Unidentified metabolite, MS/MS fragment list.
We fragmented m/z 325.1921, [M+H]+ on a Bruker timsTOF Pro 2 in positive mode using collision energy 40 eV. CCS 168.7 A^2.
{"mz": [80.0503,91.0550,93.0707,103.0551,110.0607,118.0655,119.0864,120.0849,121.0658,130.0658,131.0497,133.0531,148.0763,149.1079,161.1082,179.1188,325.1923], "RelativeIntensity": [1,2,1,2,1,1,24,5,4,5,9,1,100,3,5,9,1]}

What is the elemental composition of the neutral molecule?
C20H24N2O2
Which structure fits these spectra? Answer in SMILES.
Cc1cccc(C)c1CC(=O)N(C)C1CCOC1c1cccnc1
